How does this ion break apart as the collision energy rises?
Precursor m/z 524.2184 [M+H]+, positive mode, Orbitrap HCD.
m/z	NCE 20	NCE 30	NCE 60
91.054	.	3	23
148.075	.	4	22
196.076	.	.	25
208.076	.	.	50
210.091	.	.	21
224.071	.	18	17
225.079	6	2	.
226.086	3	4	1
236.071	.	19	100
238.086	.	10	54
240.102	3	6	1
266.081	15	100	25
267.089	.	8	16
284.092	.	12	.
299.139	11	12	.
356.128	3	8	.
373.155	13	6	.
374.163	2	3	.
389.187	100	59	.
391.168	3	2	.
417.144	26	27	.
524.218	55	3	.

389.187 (C24H25N2O3+) rules the low-energy spectrum, and 236.071 (C15H10NO2+) rules the high-energy one.
{"formula": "C31H29N3O5", "class": "Diazanaphthalenes / Benzodiazines", "smiles": "c1(C2Nc3cccc(O)c3C(=O)N2Cc2ccccc2)ccc(OC)c(COc2ccc(NC(C)=O)cc2)c1"}
